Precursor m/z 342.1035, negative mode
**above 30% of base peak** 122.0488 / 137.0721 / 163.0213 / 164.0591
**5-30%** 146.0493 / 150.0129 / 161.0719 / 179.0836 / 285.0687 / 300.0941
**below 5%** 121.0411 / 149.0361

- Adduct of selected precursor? [M-H]-
- What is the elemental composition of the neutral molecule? C16H17N5O2S
- 2D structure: COc1ccc(NC(C)=O)c(NCc2nc(-c3cccs3)n[nH]2)c1
- Instrument: Bruker timsTOF Pro 2
- CE: 40 eV
- CCS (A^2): 185.3
